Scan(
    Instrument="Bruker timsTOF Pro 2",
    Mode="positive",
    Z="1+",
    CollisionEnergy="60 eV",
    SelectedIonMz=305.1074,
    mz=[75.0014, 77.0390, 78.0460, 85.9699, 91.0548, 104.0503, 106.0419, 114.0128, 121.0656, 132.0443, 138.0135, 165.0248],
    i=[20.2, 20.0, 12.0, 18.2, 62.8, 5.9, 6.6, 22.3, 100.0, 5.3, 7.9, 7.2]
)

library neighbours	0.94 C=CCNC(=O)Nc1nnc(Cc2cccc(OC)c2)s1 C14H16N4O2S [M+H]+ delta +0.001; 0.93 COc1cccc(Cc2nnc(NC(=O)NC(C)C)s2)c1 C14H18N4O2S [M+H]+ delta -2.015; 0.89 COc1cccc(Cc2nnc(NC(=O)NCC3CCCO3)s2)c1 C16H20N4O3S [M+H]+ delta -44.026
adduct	[M+H]+
candidate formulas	C11H17FN4O3S (-1.4 ppm), C14H16N4O2S (+2.4 ppm), C12H21N2O3PS (-3.0 ppm), C10H16N4O7 (-5.8 ppm), C8H16ClF3N6O (-8.2 ppm); 50 CHNOPSFCl formulas within 10 ppm
formula	C14H16N4O2S
precursor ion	C14H17N4O2S+
smiles	COc1cccc(Cc2nnc(NC(=O)NC3CC3)s2)c1
